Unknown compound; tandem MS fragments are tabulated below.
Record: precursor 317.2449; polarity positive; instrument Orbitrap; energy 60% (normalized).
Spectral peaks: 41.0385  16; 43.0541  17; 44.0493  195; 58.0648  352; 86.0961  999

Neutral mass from [M+H]+: 317.2449 - 1.0073 = 316.2376 Da.
Mass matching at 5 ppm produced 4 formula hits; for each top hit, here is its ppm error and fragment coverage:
C17H28N6 +0.2 ppm, 100%
C19H31F3 -0.5 ppm, 2%
C14H29FN6O -3.4 ppm, 100%
C16H32N2O4 +4.5 ppm, 100%
Equal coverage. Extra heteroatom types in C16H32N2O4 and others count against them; C17H28N6 stands (+0.2 ppm, RDBE 7).
Fragment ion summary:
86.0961 C5H12N+, loss of C12H17N5
58.0648 C3H8N+, loss of C14H21N5
44.0493 C2H6N+, loss of C15H23N5
Fragments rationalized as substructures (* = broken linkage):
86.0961 *CN(C)CCC
Result: {[7-(AZEPAN-1-YL)-5-METHYL-[1,2,4]TRIAZOLO[1,5-A]PYRIMIDIN-2-YL]METHYL}(METHYL)PROPYLAMINE | C17H28N6 | CCCN(C)Cc1nc2nc(C)cc(N3CCCCCC3)n2n1
